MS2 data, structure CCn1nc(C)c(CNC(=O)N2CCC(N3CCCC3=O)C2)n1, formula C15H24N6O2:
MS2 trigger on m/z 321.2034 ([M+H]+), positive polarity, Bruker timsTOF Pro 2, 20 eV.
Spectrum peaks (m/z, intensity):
MZ <- c(124.0877, 155.1185, 181.0983, 278.1978, 321.2046)
int <- c(0.129, 1.000, 0.112, 0.037, 0.035)
assignment <- c("C6H10N3+", "C8H15N2O+", "C9H13N2O2+", "C14H24N5O+", "C15H25N6O2+")
CCS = 248.3
